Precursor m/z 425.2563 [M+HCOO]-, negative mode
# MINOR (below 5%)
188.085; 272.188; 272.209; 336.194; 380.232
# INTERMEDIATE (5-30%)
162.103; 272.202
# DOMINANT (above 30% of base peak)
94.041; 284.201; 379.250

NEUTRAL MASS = 380.2576
FORMULA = C23H32N4O
PRECURSOR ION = C24H33N4O3-
FRAGMENTS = 379.250 C23H31N4O-; 284.201 C19H26NO-; 272.202 C18H26NO-; 162.103 C9H12N3-; 94.041 C4H4N3-
RDBE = 10
SMILES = CC(C)c1ccc(C(NC(=O)C2CCN(c3cnccn3)CC2)C(C)C)cc1
INSTRUMENT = Bruker timsTOF Pro 2
COLLISION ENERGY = 40 eV
CCS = 217.7
